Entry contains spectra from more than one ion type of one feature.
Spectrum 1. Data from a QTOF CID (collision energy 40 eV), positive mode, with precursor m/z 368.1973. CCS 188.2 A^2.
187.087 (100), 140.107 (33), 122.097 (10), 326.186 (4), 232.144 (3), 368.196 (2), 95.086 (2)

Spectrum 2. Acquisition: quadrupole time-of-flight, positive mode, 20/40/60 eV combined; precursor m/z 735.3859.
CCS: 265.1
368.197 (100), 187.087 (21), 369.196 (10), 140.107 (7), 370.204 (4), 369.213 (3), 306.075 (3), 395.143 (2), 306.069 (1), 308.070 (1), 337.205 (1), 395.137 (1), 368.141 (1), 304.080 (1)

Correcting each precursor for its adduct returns 367.1900 from 368.1973 as [M+H]+, 367.1893 from 735.3859 as [2M+H]+.
formula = C21H25N3O3
fragments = from the [M+H]+ precursor, 326.186 C19H24N3O2+, 187.087 C11H11N2O+, 140.107 C8H14NO+, 122.097 C8H12N+
smiles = CC(=O)N1CCC(CCC(=O)Nc2cnccc2Oc2ccccc2)CC1
